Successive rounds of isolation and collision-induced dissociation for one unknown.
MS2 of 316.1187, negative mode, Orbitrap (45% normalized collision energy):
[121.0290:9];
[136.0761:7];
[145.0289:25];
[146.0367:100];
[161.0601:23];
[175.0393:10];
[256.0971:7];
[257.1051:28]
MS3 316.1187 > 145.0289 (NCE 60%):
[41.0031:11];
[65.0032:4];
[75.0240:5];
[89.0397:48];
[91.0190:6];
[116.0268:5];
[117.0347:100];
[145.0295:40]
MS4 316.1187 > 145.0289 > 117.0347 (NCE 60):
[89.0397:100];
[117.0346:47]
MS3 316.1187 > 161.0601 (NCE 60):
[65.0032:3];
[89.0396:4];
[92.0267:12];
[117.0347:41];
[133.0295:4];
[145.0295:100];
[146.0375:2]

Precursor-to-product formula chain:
C17H18NO5- -(C8H13NO3)-> C9H5O2- -(CO)-> C8H5O-
C17H18NO5- -(C7H9NO3)-> C10H9O2-
- Selected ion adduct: [M-H]-
- Which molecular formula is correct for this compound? C17H19NO5
- Give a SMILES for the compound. COc1ccc2c(c1)C=C(C(=O)N1CCC(C(=O)O)CC1)CO2
